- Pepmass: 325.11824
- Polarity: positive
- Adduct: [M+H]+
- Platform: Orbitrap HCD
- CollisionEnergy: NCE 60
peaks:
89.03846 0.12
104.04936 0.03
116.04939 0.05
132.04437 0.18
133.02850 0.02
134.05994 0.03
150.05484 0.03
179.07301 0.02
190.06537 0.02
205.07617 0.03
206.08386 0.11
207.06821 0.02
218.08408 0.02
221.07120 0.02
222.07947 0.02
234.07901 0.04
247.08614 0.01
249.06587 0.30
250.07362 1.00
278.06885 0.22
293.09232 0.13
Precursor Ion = C18H17N2O4+
Neutral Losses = CH4O (methanol) to 293.09232
Formula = C18H16N2O4
Rdbe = 12
Groups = ester; phenol; methoxy; benzene ring; imidazole
Smiles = O(C)c1ccc(-n2cnc(C(=O)OC)c2-c2ccccc2O)cc1
